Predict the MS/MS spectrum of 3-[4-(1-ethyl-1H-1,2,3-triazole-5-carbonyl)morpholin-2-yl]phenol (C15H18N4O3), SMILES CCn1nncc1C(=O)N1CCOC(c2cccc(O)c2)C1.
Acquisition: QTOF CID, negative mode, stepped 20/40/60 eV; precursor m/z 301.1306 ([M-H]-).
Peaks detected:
30-100%: 301.1309 [C15H17N4O3-], 121.0300 [C7H5O2-]
5-30%: 273.0999 [C13H13N4O3-], 178.0867 [C10H12NO2-], 135.0452 [C8H7O2-]
0-5%: 148.0769 [C9H10NO-], 146.0611 [C9H8NO-], 144.0447 [C9H6NO-], 140.0469, 132.0455 [C8H6NO-], 119.0501 [C8H7O-], 107.0504 [C7H7O-], 92.0271 [C4H2N3-]
CCS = 167.8
